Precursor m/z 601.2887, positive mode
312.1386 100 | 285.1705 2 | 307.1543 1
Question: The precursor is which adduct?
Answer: [2M+Na]+
Question: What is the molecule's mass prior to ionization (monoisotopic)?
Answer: 289.1489
Question: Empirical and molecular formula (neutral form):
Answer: C14H21F2NO3
Question: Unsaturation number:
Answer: 4
Question: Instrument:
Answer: Bruker timsTOF Pro 2
Question: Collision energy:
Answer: 20/40/60 eV combined
Question: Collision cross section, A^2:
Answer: 238.0
